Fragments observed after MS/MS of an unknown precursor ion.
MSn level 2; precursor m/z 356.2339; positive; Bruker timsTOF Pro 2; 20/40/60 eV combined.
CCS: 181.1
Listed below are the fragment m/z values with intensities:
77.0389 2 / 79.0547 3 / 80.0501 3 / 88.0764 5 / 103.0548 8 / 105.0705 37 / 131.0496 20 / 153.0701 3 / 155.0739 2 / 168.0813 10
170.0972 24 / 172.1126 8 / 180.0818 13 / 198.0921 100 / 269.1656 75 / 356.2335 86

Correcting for [M+H]+, the parent compound comes out at 356.2339 - 1.0073 = 355.2266 Da.
Neutral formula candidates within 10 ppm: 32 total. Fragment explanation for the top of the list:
C21H29N3O2 +1.8 ppm, 100%
C16H30ClN7 +4.2 ppm, 79%
C17H25N9 +9.4 ppm, 92%
Second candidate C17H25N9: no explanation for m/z 88.0764. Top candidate C21H29N3O2: C4H10NO+.
Selected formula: C21H29N3O2 (error +1.8 ppm, RDBE 9).
Sub-formulas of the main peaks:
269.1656 C17H21N2O+, loss of morpholine (C4H9NO)
198.0921 C13H12NO+, loss of C8H18N2O
180.0818 C13H10N+, loss of C8H20N2O2
172.1126 C12H14N+, loss of C9H16N2O2
170.0972 C12H12N+, loss of C9H18N2O2
168.0813 C12H10N+, loss of C9H20N2O2
105.0705 C8H9+, loss of C13H21N3O2
Rough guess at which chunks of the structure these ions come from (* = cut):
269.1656 *C(C)(C)CNC(=O)c1cccn1CCc1ccccc1
198.0921 *C(=O)c1cccn1CCc1ccccc1
172.1126 *c1cccn1CCc1ccccc1
170.0972 *c1cccn1CCc1ccccc1
What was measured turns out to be CC(C)(CNC(=O)c1cccn1CCc1ccccc1)N1CCOCC1, i.e. C21H29N3O2.
